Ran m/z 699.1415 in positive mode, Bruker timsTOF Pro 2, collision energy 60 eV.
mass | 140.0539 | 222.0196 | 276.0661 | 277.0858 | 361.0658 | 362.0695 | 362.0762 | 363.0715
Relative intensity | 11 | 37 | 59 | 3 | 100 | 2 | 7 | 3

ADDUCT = [2M+Na]+
NEUTRAL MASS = 338.0759
FORMULA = C15H18N2O3S2
SMILES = CCC(C)(NS(=O)(=O)c1ccc2c(c1)CCO2)c1nccs1
